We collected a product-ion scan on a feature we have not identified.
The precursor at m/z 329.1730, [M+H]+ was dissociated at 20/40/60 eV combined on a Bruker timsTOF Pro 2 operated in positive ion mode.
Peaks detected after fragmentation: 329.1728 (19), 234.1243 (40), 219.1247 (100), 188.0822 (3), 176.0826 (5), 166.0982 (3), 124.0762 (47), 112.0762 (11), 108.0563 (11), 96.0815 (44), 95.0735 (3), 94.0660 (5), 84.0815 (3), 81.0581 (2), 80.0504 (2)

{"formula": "C16H20N6O2", "smiles": "O=C(Nc1ncccn1)C1CCN(Cc2noc(C3CC3)n2)CC1"}
